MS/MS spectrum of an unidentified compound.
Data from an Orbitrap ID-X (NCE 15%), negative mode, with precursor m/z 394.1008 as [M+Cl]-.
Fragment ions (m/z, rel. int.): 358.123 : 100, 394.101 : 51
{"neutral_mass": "359.1304", "precursor_ion": "C18H21ClN3O3S-", "fragments": "358.123 C18H20N3O3S-", "neutral_losses": "ClH (hydrogen chloride) to 358.123", "formula": "C18H21N3O3S", "rdbe": "10", "groups": "amide, sulfone, aniline nitrogen, benzene ring, pyridine", "smiles": "n1cc(C(=O)NC2CCS(=O)(=O)CC2)ccc1N(C)c1ccccc1"}
